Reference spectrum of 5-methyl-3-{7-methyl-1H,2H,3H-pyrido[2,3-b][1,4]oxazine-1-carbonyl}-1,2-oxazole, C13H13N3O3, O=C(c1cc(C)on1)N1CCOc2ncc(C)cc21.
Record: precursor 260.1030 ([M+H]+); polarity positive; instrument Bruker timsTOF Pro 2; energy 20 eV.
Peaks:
**+++ above 30% of base peak** 177.0666, 260.1038
**++ 5-30%** 110.0243, 135.0561, 149.0716, 218.0933
**+ below 5%** 133.0767, 134.0608
